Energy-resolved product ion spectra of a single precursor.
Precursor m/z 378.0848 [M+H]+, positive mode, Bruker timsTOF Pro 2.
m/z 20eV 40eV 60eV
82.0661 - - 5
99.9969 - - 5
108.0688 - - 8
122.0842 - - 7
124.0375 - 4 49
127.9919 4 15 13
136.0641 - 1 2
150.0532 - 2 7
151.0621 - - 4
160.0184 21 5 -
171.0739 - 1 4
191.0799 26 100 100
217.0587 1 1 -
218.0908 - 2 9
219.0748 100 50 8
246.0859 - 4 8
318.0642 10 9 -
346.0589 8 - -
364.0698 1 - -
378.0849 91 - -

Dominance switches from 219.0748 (C9H10F3N2O+) to 191.0799 (C8H10F3N2+) across the collision energy range.
Question: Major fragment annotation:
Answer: 318.0642 C11H11F3N5OS+; 219.0748 C9H10F3N2O+; 191.0799 C8H10F3N2+
Question: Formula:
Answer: C13H14F3N5O3S
Question: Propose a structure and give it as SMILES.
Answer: O=C(Cc1c(C)nn(CC(F)(F)F)c1C)Nc1nc(C(=O)OC)ns1
